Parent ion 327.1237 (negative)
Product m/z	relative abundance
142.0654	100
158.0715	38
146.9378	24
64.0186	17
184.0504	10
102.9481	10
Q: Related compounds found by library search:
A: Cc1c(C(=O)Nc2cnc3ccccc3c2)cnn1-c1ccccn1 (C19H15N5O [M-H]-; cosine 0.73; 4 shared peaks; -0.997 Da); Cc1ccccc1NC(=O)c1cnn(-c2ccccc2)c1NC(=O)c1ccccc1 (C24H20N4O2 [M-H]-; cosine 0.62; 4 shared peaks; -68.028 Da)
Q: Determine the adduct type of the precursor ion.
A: [M-H]-
Q: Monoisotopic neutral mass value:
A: 328.1324
Q: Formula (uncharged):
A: C20H16N4O
Q: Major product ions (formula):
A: 184.0504 C10H6N3O-; 158.0715 C9H8N3-; 142.0654 C10H8N-; 64.0186 C4H2N-
Q: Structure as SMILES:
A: n1ccccc1-n1ncc(C(=O)Nc2ccc3ccccc3c2)c1C
Q: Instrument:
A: Orbitrap ID-X
Q: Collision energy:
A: 30% (normalized)
